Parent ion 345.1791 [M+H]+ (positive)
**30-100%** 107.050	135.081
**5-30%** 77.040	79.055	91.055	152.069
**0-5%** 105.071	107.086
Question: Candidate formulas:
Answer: C9H26Cl2N10 (-0.2 ppm), C17H23F3N2O2 (+1.9 ppm), C10H20F4N8O (+6.4 ppm), C14H27F3N2O2S (-7.9 ppm), C20H20N6 (-9.1 ppm); 51 CHNOPSFCl formulas within 10 ppm
Question: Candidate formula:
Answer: C17H23F3N2O2
Question: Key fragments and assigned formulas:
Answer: 152.069 C6H9F3N+
Question: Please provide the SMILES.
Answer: CCOc1cccc(CNC2CCC(C(F)(F)F)N(C(C)=O)C2)c1
Question: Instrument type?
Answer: Bruker timsTOF Pro 2
Question: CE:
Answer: 40 eV
Question: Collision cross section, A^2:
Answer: 183.5
